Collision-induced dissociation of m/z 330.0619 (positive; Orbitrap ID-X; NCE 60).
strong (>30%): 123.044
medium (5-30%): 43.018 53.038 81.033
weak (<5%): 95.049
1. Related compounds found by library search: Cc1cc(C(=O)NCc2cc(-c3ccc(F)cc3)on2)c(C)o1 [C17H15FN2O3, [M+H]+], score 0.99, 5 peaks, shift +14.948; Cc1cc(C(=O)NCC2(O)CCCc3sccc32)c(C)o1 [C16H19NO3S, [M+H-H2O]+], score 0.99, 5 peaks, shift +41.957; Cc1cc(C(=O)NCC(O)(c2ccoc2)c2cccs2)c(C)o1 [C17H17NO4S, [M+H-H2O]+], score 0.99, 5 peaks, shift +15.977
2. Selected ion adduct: [M+H-H2O]+
3. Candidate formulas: C9H19ClFN5O2S2 (-0.2 ppm), C8H19FN5O3PS2 (+0.3 ppm), C17H17NO3S2 (+0.6 ppm), C10H15F2NO10 (-3.5 ppm); 49 CHNOPSFCl formulas within 5 ppm
4. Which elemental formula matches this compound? C17H17NO3S2
5. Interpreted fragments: 123.044 C7H7O2+; 95.049 C6H7O+; 81.033 C5H5O+; 53.038 C4H5+; 43.018 C2H3O+
6. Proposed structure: Cc1cc(C(=O)NCC(O)c2ccc(-c3cccs3)s2)c(C)o1
